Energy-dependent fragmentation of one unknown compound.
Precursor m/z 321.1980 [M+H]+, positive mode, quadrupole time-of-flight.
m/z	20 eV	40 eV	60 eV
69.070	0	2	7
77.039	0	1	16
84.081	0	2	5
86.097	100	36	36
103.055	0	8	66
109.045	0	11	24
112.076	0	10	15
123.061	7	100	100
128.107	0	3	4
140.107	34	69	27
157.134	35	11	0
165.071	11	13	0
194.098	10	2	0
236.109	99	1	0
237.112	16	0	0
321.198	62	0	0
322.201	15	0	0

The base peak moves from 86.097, C5H12N+, at the lowest energy to 123.061, C8H8F+, at the highest.
{"fragments": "236.109 C13H15FNO2+, 165.071 C10H10FO+, 157.134 C8H17N2O+, 140.107 C8H14NO+, 123.061 C8H8F+, 112.076 C6H10NO+, 109.045 C7H6F+, 103.055 C8H7+", "formula": "C18H25FN2O2", "smiles": "CC(CC(=O)NCCC(=O)N1CCCCC1)c1ccccc1F", "name": "3-(2-fluorophenyl)-N-[3-oxo-3-(piperidin-1-yl)propyl]butanamide"}
